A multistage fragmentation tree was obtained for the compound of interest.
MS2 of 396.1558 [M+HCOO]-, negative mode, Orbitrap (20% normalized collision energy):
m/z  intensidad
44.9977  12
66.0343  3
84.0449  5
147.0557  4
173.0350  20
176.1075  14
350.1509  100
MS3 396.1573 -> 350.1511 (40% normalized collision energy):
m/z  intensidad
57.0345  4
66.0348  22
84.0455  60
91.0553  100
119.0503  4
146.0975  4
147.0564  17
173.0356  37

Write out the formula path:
C21H22N3O5- -(CH2O2)-> C20H20N3O3-
{"formula": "C20H21N3O3", "smiles": "Cc1nc2cc(NC(=O)N3CCOC(Cc4ccccc4)C3)ccc2o1"}
